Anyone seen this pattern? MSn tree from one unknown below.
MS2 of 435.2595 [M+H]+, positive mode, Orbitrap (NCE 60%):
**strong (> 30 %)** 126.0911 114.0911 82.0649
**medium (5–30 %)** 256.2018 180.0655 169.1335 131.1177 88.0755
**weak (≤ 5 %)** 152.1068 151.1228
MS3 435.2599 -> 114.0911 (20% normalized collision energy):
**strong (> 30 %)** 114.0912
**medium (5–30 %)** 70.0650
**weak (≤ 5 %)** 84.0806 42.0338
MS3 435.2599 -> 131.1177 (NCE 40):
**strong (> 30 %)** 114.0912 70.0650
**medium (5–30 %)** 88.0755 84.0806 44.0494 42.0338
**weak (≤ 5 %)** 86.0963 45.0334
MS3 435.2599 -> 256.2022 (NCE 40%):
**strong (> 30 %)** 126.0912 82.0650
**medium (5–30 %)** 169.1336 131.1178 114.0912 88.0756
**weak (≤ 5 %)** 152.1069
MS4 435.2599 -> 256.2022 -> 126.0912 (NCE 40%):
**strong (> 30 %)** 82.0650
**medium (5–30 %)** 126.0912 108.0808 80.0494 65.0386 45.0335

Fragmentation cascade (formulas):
C22H35N4O5+ -(C16H23N3O4)-> C6H12NO+
C22H35N4O5+ -(C16H20N2O4)-> C6H15N2O+
C22H35N4O5+ -(C9H9NO3)-> C13H26N3O2+ -(C6H14N2O)-> C7H12NO+
1. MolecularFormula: C22H34N4O5
2. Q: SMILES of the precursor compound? O=C(OC)c1c(C)[nH]c(C(=O)N2CCC(CC(=O)NCCN3CCOCC3)CC2)c1C
